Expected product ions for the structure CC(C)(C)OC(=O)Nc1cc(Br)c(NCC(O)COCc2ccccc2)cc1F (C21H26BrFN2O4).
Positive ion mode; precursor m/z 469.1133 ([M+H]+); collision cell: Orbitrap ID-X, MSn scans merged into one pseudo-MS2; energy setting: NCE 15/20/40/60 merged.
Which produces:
65.0385 253
91.0540 902 C7H7+
104.0493 152
124.0555 142
125.0634 142
131.0602 420
149.0508 220
151.0664 127
209.1074 61
212.0869 70
216.9771 47 C7H7BrFN2+
229.1136 652
255.0927 77
260.9670 208 C8H7BrFN2O2+
273.1035 999
321.9955 71 C10H12BrFN2O4+
334.1321 669 C17H19FN2O4+
390.1947 83 C21H27FN2O4+
413.0506 221 C17H19BrFN2O4+
469.1123 107 C21H27BrFN2O4+
